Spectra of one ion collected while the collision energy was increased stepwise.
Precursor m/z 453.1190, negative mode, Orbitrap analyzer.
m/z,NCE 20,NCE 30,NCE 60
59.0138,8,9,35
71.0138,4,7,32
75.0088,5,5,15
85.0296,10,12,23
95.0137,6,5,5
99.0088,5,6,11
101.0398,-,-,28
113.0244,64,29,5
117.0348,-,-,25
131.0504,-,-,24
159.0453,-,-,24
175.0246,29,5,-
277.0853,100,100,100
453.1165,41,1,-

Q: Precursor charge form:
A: [M-H]-
Q: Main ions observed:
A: 175.0246 C6H7O6-, 113.0244 C5H5O3-, 99.0088 C4H3O3-, 85.0296 C4H5O2-, 75.0088 C2H3O3-, 71.0138 C3H3O2-, 59.0138 C2H3O2-
Q: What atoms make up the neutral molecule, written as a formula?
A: C24H22O9
Q: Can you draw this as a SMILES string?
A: c1ccccc1-c1cc(O)c(-c2ccccc2)c(O)c1OC1OC(C(=O)O)C(O)C(O)C1O
Q: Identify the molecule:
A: Echoside C
